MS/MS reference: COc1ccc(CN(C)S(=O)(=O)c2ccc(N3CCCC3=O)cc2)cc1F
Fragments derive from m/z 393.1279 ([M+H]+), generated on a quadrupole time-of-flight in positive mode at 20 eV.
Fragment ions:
139.056 167 C8H8FO+
160.076 21
176.071 21
224.038 999
267.080 355 C12H15N2O3S+
393.129 882 C19H22FN2O4S+
